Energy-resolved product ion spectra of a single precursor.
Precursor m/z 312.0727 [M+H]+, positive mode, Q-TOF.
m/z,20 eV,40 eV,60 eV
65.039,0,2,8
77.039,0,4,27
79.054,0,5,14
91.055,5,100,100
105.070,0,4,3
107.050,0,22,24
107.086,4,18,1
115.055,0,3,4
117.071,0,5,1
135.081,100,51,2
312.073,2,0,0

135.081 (C9H11O+) rules the low-energy spectrum, and 91.055 (C7H7+) rules the high-energy one.
- Neutral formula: C14H17NO3S2
- Write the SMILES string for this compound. CCOc1ccccc1CS(=O)(=O)Cc1csc(C)n1
